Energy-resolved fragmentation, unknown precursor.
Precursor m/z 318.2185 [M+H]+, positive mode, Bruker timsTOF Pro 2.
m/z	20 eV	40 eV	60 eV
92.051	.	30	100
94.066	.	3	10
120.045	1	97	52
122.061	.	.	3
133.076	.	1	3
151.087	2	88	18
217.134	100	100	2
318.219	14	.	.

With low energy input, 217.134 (C13H17N2O+) is the prominent product ion; with high energy input, 92.051 (C6H6N+) is.
Which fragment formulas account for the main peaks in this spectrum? 217.134 C13H17N2O+, 151.087 C8H11N2O+, 120.045 C7H6NO+, 94.066 C6H8N+, 92.051 C6H6N+. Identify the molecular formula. C18H27N3O2. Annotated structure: C1C(OC)CCN1C1CCCC1N(C)C(=O)c1cncc(C)c1.
